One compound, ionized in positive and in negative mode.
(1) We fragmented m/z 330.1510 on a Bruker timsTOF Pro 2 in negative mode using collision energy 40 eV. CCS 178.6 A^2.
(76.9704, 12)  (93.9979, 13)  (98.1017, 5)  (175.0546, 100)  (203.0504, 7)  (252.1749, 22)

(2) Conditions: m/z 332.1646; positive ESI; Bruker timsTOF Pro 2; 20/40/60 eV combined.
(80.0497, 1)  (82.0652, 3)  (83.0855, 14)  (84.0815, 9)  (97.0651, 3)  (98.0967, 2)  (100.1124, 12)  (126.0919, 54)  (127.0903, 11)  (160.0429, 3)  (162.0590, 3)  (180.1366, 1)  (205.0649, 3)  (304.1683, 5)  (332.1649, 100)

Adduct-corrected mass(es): 331.1583 from 330.1510 as [M-H]-; 331.1573 from 332.1646 as [M+H]+.
Identify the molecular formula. C14H25N3O4S. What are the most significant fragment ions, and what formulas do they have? from the [M-H]- precursor, 203.0504 C7H11N2O3S-, 175.0546 C6H11N2O2S-, 93.9979 CH4NO2S-, 76.9704 CHO2S-. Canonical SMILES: CC1CCN(C(=O)C(=O)NCC2CCN(S(C)(=O)=O)C2)CC1.
